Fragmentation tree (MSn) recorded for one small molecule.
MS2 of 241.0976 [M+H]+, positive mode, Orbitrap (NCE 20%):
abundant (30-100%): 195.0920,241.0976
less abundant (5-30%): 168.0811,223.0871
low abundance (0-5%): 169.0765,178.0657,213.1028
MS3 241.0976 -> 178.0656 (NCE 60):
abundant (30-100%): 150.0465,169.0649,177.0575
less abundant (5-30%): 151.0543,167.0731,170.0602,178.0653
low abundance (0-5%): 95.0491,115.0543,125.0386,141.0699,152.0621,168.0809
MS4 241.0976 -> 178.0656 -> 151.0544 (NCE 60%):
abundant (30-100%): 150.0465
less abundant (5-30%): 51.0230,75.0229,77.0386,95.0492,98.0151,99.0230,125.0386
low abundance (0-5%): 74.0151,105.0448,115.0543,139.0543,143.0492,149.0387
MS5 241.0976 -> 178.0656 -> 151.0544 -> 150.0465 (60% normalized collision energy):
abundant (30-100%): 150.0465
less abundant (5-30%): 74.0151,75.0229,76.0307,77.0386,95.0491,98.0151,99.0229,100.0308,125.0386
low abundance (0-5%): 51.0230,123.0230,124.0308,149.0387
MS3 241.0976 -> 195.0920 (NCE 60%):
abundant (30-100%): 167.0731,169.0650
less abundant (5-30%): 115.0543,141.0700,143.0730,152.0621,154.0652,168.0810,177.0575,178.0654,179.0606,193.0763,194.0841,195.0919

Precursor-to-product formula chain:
C14H13N2O2+ -(CH5NO2)-> C13H8N+ -(CHN)-> C12H7+ -(H)-> C12H6+
C14H13N2O2+ -(CH2O2)-> C13H11N2+
- Predicted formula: C14H12N2O2
- Best-matching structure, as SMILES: c1(N)ccc(C=Cc2cccc(C(=O)O)n2)cc1
